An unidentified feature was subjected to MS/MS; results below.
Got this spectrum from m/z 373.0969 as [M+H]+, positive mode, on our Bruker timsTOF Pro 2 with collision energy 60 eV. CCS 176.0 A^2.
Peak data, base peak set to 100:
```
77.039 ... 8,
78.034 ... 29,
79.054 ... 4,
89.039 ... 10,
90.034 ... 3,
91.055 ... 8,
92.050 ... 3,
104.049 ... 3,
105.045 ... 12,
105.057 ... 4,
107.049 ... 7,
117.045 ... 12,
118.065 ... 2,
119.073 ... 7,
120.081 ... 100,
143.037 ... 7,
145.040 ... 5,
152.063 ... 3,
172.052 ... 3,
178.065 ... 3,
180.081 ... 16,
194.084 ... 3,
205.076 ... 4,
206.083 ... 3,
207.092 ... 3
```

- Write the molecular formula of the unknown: C17H16N4O4S
- SMILES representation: CNS(=O)(=O)c1ccc(CNC(=O)c2cc(-c3ccccn3)no2)cc1
- Name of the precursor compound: N-{[4-(methylsulfamoyl)phenyl]methyl}-3-(pyridin-2-yl)-1,2-oxazole-5-carboxamide
